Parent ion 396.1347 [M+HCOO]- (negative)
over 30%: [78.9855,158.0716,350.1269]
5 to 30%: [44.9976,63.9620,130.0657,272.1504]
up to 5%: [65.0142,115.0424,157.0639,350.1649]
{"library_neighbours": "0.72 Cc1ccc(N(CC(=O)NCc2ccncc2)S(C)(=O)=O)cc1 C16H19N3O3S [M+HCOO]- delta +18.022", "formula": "C15H21N5O3S", "rdbe": "8", "smiles": "Cc1cc(-c2ccncc2)nn1CCNC(=O)CN(C)S(C)(=O)=O", "instrument": "Orbitrap ID-X, MSn scans merged into one pseudo-MS2", "collision_energy": "merged NCE 15/20/40/60"}
